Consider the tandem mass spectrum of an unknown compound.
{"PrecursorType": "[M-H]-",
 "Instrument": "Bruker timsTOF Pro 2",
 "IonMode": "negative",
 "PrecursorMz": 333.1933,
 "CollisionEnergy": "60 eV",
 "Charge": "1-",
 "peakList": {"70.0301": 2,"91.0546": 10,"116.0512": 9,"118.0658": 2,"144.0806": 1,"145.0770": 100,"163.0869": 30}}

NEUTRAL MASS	334.2005
PRECURSOR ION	C17H25N4O3-
FRAGMENTS	163.0869 C9H11N2O-, 145.0770 C9H9N2-, 116.0512 C8H6N-, 91.0546 C7H7-
FORMULA	C17H26N4O3
RDBE	7
GROUPS	amide; aniline nitrogen; urea; benzene ring
SMILES	Cc1cccc(N(CCC(N)=O)CC(=O)NC(=O)NC(C)(C)C)c1
